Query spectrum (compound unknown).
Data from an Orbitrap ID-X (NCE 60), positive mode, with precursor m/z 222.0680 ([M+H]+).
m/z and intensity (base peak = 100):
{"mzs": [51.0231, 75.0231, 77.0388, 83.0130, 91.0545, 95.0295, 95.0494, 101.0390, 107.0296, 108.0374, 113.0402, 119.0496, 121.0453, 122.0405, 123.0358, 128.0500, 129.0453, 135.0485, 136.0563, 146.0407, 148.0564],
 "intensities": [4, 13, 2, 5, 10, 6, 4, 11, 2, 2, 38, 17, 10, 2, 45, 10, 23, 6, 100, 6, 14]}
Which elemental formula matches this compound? C10H8FN3O2
Which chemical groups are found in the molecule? carboxylic acid; benzene ring; aryl fluoride
Candidate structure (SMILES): c1cc(F)ccc1-n1nnc(C(=O)O)c1C
